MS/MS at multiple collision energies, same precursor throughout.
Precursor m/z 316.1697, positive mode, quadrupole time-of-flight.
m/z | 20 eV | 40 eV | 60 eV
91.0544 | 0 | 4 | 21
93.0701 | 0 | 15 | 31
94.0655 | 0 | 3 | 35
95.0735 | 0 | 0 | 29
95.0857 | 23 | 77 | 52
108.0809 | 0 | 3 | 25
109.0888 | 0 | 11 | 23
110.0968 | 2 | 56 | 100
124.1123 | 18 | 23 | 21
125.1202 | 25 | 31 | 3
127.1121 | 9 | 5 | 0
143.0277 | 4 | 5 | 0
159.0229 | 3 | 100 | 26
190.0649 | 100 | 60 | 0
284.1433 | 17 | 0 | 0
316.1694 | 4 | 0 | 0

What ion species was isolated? [M+H]+. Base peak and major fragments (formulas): 284.1433 C13H22N3O2S+; 125.1202 C8H15N+; 124.1123 C8H14N+; 110.0968 C7H12N+; 95.0857 C7H11+; 95.0735 C6H9N+; 94.0655 C6H8N+; 93.0701 C7H9+. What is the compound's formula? C14H25N3O3S. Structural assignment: COC1(C)CC(N(C)S(=O)(=O)c2cn(C)c(C)n2)C1(C)C.
